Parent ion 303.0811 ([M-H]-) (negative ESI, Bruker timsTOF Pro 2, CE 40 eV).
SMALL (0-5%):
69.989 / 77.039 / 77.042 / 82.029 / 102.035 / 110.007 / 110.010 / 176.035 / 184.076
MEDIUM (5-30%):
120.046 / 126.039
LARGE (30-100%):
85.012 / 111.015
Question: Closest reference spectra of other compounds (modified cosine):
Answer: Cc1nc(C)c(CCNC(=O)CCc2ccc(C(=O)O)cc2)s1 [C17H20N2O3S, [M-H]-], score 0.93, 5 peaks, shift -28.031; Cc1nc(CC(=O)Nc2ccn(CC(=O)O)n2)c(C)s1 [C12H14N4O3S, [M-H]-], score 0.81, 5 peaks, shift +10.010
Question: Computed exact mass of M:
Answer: 304.0882
Question: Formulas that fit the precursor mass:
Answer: C15H16N2O3S (+0.7 ppm), C10H17ClN6OS (+3.5 ppm), C13H13FN6S (-7.5 ppm); 60 CHNOPSFCl formulas within 10 ppm
Question: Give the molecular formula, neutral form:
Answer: C15H16N2O3S
Question: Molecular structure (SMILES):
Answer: Cc1nc(C)c(CCNC(=O)c2cccc(C(=O)O)c2)s1
